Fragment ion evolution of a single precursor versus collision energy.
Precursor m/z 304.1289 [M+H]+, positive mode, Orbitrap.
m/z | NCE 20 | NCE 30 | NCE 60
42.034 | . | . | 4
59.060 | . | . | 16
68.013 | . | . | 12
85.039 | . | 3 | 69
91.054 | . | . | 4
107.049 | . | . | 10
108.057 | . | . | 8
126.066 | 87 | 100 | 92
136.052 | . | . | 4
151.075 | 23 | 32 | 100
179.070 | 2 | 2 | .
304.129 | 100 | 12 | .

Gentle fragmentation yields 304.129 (C15H18N3O4+) as the main ion, while stronger fragmentation makes 151.075 (C9H11O2+) the main ion.
Dominant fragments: 151.075 C9H11O2+; 126.066 C5H8N3O+. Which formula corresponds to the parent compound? C15H17N3O4. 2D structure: n1cnc(OC)cc1NC(=O)Cc1ccc(OC)c(OC)c1.
